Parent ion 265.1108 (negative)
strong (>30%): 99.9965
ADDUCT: [M-H]-
FORMULA: C14H19ClN2O
SMILES: CC(NC(=O)c1cc(Cl)c[nH]1)C1CC2CCC1C2
INSTRUMENT: Bruker timsTOF Pro 2
COLLISION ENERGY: 60 eV
CCS: 168.6
